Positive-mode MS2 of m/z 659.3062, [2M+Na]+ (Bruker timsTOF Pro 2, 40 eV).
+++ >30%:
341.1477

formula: C17H22N2O4
